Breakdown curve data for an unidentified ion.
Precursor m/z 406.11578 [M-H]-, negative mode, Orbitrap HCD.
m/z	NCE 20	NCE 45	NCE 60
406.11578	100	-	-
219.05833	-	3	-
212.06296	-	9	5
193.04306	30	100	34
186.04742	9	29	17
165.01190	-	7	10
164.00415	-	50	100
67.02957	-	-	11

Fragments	67.02957 C3H3N2-
Formula	C18H19F2N5O2S
Smiles	CCOc1cccc2sc(N3CCN(c4nc(C(F)F)cc(=O)[nH]4)CC3)nc12
